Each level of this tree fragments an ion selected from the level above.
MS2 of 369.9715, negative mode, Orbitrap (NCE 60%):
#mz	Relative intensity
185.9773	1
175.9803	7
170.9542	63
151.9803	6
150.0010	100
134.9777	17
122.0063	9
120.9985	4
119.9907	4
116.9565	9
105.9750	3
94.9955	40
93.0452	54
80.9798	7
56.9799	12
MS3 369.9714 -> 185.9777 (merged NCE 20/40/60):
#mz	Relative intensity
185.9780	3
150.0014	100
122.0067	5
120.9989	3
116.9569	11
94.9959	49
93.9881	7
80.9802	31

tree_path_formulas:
C13H9ClN3O4S2- -(C6H4N2O3S)-> C7H5ClNOS-
1. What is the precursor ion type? [M-H]-
2. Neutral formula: C13H10ClN3O4S2
3. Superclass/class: Carboxylic acids and derivatives / Amino acids, peptides, and analogues
4. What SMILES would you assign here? CN1C(C(=O)Nc2ccccn2)=C(O)c2sc(Cl)cc2S1(=O)=O
5. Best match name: Lornoxicam
